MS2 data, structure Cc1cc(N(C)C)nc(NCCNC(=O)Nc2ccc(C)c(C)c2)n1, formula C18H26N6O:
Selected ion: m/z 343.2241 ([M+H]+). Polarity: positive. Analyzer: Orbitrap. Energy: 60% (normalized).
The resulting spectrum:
179.129 (100%) / 222.135 (68%) / 191.118 (14%) / 153.113 (12%) / 44.050 (10%) / 154.097 (7%) / 179.092 (4%) / 120.081 (4%) / 137.095 (4%) / 136.087 (3%) / 109.076 (3%) / 196.156 (2%) / 95.060 (2%)
